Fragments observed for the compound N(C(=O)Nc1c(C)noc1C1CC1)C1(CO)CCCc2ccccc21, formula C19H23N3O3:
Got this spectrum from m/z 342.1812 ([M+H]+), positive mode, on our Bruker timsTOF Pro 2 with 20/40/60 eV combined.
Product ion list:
98.0613: 27; 115.0550: 8; 117.0709: 11; 127.0552: 11; 128.0631: 68;
131.0868: 5; 139.0875: 7; 141.0692: 6; 143.0864: 100; 160.1127: 6;
161.0969: 22; 182.0933: 22
